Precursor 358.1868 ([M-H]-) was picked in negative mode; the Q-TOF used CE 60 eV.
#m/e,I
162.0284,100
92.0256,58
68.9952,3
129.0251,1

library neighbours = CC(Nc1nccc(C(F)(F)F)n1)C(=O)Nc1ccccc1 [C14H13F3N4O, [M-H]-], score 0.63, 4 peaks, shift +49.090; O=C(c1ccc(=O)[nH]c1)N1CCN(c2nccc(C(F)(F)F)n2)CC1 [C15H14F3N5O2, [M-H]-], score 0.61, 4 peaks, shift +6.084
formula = C16H24F3N5O
smiles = C(CNc1nccc(C(F)(F)F)n1)NC(=O)N1CCCC(C)(C)CC1
